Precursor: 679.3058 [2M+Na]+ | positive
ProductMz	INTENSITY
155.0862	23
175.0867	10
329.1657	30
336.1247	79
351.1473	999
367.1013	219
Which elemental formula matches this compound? C22H20N2O. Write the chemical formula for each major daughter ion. 351.1473 C22H20N2NaO+. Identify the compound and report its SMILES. CC(NC(=O)Cc1c[nH]c2ccccc12)c1ccc2ccccc2c1. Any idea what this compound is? 2-(1H-indol-3-yl)-N-[1-(naphthalen-2-yl)ethyl]acetamide. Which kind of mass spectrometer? Bruker timsTOF Pro 2. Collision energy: 20/40/60 eV combined. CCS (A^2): 252.4.
